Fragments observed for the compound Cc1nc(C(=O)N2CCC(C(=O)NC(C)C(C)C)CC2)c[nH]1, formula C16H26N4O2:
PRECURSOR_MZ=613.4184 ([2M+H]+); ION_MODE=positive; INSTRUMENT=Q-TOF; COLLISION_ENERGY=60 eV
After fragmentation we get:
109.041 532 C5H5N2O+
112.076 160 C6H10NO+
192.114 193 C10H14N3O+
199.182 999 C11H23N2O+
220.109 359
307.215 279 C16H27N4O2+
